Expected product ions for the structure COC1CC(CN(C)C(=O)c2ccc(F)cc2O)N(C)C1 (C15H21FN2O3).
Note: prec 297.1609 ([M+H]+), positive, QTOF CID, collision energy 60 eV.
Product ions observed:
> 139.020  100
> 128.108  64
> 111.025  25
> 100.076  8
> 96.081  56
> 94.066  28
> 85.065  5
> 84.081  8
> 83.030  41
> 82.065  17
> 81.057  20
> 80.050  20
